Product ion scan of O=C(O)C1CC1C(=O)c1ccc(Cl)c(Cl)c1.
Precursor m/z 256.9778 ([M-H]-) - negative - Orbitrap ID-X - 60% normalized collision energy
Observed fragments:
MAJOR (> 30 %): 67.018 | MODERATE (5–30 %): 41.003 141.034 144.961 | MINOR (≤ 5 %): 177.011
